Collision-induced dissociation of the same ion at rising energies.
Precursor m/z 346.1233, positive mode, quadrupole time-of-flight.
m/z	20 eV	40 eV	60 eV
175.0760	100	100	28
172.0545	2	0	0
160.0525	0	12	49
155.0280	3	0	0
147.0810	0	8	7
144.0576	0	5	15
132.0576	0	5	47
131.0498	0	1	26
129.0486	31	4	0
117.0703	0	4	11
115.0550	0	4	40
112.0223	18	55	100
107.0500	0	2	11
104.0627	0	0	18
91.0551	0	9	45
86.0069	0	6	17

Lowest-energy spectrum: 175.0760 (C11H11O2+) on top. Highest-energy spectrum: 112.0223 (C5H6NS+) on top.
Selected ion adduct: [M+H]+. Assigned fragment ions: 175.0760 C11H11O2+; 144.0576 C5H10N3S+; 131.0498 C9H7O+; 129.0486 C5H9N2S+; 117.0703 C9H9+; 115.0550 C9H7+; 112.0223 C5H6NS+; 107.0500 C7H7O+. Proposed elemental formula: C17H19N3O3S. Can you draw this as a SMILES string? COc1cccc2cc(C(C)NC(=O)NC(C)c3nccs3)oc12.
